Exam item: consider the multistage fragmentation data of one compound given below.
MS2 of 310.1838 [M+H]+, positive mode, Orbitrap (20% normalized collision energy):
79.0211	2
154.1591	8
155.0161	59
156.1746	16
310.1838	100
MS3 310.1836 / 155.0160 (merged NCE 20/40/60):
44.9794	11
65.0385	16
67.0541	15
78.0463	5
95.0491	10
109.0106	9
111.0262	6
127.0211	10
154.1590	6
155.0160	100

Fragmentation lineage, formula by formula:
C17H28NO2S+, minus C10H21N gives C7H7O2S+
1. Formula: C17H27NO2S
2. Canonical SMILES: Cc1sc(C(=O)O)cc1CN1CCCC(C(C)(C)C)CC1
